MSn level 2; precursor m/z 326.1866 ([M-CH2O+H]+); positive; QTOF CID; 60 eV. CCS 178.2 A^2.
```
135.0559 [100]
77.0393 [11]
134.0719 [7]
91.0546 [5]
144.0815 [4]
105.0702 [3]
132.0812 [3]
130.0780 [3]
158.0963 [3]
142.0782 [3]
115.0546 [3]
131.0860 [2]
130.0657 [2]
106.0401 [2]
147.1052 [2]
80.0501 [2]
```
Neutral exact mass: 355.1896. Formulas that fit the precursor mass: C11H27FN7O3P (+0.5 ppm), C20H25N3O3 (+0.8 ppm), C15H26ClN7O (+3.2 ppm), C20H28ClF2N (+5.8 ppm); 43 CHNOPSFCl formulas within 10 ppm. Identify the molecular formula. C20H25N3O3. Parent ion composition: C19H24N3O2+. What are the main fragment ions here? 144.0815 C10H10N+, 135.0559 C7H7N2O+, 134.0719 C7H8N3+, 132.0812 C9H10N+, 105.0702 C8H9+, 91.0546 C7H7+, 77.0393 C6H5+. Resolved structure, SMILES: CC(C)c1cc(C(=O)N2CCC(C(=O)O)(c3ccccc3)CC2)n(C)n1.
